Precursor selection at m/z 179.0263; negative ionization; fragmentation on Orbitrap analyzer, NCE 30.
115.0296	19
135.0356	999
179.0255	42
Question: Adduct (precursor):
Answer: [M-H]-
Question: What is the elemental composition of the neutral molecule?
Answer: C8H5FN2O2
Question: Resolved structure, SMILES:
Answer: c12nc[nH]c1cc(F)cc2C(=O)O
